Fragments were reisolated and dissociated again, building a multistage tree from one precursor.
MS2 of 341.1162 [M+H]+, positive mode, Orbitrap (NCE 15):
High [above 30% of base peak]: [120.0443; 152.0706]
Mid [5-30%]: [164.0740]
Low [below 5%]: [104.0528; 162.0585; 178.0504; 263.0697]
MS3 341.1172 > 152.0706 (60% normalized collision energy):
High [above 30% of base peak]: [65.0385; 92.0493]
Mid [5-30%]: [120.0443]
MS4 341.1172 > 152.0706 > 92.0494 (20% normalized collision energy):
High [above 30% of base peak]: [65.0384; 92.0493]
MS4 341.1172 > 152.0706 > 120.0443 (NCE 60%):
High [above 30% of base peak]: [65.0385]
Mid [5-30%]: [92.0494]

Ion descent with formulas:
C15H21N2O5S+ -(C7H11NO3S)-> C8H10NO2+ -(C2H4O2)-> C6H6N+
C15H21N2O5S+ -(C7H11NO3S)-> C8H10NO2+ -(CH4O)-> C7H6NO+
Question: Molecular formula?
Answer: C15H20N2O5S
Question: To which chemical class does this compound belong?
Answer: Carboxylic acids and derivatives / Amino acids, peptides, and analogues
Question: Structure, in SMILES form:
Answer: COC(=O)c1ccccc1NC(=O)NC(CCSC)C(=O)OC
